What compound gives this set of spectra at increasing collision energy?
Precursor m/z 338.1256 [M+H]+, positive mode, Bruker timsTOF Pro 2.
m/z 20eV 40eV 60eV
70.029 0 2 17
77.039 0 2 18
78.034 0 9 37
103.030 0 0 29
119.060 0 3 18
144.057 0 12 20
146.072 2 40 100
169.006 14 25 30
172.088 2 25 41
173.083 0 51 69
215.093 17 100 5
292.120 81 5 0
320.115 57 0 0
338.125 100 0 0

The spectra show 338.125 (C17H16N5O3+) as the strongest signal at low energy, with 146.072 (C8H8N3+) taking its place at high energy.
Which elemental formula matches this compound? C17H15N5O3. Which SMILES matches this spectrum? C(=O)(O)c1ccc(C(=O)N2CCN(c3ncccc3C#N)CC2)cn1.
